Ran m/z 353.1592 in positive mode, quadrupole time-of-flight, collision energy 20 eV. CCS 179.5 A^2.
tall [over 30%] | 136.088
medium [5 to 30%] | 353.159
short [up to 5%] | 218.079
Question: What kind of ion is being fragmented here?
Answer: [M+H]+
Question: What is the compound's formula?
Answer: C17H19F3N4O
Question: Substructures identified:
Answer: amide; secondary amine; benzene ring; pyrazole; trifluoromethyl
Question: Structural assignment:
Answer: CN(Cc1cccc(C(F)(F)F)c1)C(=O)C1NCCc2c1cnn2C
